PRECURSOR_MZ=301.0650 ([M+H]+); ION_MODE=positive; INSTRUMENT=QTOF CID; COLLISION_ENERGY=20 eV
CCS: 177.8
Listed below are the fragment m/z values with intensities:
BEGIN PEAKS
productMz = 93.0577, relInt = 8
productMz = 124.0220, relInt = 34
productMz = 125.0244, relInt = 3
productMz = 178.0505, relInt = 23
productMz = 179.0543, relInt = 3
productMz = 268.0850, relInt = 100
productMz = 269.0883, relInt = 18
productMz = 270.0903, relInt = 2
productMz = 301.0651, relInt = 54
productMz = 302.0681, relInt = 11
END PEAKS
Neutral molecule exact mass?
300.0569
Elemental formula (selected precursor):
C15H13N2O3S+
Label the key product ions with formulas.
178.0505 C9H8NO3+; 124.0220 C6H6NS+; 93.0577 C6H7N+
Peak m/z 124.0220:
C6H6NS+
What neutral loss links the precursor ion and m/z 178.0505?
C6H5NS
Neutral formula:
C15H12N2O3S
rdbe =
11
Substructure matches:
ester, methoxy, thioether, benzene ring, pyridine
SMILES:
COC(=O)c1ccc2nc(SCc3ccncc3)oc2c1
